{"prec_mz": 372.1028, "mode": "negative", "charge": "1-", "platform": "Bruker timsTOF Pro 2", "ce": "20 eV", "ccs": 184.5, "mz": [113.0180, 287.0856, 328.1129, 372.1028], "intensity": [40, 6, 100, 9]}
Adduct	[M-H]-
Neutral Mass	373.1096
Formula	C18H19N3O4S
Rdbe	11
Smiles	c1sc(CNC(=O)C2CC(=O)N(C(C)c3ccccc3)C2)nc1C(=O)O
